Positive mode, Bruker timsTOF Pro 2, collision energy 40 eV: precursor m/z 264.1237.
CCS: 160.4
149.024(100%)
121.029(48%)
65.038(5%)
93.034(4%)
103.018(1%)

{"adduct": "[M+H]+", "candidate_formulas": "C7H14F5N5 (-1.9 ppm), C14H17NO4 (+2.5 ppm), C15H13N5 (-2.6 ppm), C9H18ClN5O2 (+5.8 ppm), C7H14FN7O3 (+8.4 ppm); 15 CHNOPSFCl formulas within 10 ppm", "formula": "C14H17NO4", "groups": "carboxylic acid; amide; benzene ring", "smiles": "CN(CC1CCOC1)C(=O)c1cccc(C(=O)O)c1", "name": "3-{methyl[(oxolan-3-yl)methyl]carbamoyl}benzoic acid"}
